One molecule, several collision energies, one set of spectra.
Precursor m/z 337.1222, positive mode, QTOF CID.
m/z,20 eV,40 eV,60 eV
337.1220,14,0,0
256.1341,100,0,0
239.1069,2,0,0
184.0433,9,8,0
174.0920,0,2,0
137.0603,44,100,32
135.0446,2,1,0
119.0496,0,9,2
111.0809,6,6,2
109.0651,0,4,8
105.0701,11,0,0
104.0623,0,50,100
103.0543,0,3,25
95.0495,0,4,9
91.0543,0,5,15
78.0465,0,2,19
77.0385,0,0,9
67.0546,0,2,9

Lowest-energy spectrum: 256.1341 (C16H18NO2+) on top. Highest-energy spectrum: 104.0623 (C8H8+) on top.
{"adduct": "[M+H]+", "fragments": "256.1341 C16H18NO2+, 137.0603 C8H9O2+, 105.0701 C8H9+, 104.0623 C8H8+, 103.0543 C8H7+, 91.0543 C7H7+, 78.0465 C6H6+", "formula": "C16H20N2O4S", "smiles": "NS(=O)(=O)Cc1ccc(CNC(=O)c2c(C)oc(C)c2C)cc1"}
